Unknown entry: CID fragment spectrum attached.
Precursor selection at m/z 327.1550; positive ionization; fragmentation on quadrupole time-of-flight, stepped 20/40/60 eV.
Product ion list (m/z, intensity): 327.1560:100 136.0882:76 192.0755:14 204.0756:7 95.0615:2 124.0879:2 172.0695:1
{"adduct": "[M+H]+", "neutral_mass": "326.1467", "precursor_ion": "C14H18F3N6+", "formula": "C14H17F3N6", "rdbe": "8", "groups": "aniline nitrogen, pyrimidine, trifluoromethyl", "smiles": "Cc1cc(NCc2nnc3n2CCC(C(F)(F)F)C3)nc(C)n1"}
